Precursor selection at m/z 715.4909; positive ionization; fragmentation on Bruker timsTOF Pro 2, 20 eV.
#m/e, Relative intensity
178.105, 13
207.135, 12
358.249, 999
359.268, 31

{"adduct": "[2M+H]+", "neutral_mass": "357.2416", "formula": "C21H31N3O2"}
